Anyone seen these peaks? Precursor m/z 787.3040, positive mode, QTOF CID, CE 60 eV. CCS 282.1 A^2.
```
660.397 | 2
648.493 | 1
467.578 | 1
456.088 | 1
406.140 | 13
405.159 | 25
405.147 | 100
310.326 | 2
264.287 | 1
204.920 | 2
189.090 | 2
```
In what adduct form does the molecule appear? [2M+Na]+. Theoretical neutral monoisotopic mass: 382.1576. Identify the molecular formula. C19H22N6OS. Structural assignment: O=C(NCCN1CCNCC1)c1csc(-c2cnn(-c3ccccc3)c2)n1.
